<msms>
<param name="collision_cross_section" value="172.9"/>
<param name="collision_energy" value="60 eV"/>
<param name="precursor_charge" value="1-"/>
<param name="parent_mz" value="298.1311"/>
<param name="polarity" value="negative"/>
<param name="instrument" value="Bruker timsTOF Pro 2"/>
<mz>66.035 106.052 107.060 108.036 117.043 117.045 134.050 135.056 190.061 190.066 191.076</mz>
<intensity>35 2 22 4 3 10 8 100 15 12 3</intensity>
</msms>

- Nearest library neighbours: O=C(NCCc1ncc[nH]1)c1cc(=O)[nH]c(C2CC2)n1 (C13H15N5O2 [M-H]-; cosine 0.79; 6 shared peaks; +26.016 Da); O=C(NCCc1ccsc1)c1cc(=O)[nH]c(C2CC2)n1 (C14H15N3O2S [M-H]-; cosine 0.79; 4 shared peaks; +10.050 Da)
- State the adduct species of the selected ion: [M-H]-
- Formulas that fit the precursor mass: C15H17N5O2 (+0.5 ppm), C10H20F3N5S (-2.6 ppm), C10H17F4N5O (+4.9 ppm), C14H21NO6 (+5.0 ppm); 25 CHNOPSFCl formulas within 10 ppm
- Neutral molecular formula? C15H17N5O2
- PRECURSOR_FORMULA: C15H16N5O2-
- Product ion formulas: 190.061 C9H8N3O2-; 135.056 C7H7N2O-; 117.045 C7H5N2-; 107.060 C6H7N2-; 66.035 C4H4N-
- Groups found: amide, pyrrolidine, imidazole, pyrimidine
- Structure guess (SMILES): O=C(c1cc(=O)[nH]c(C2CC2)n1)N1CCCC1c1ncc[nH]1
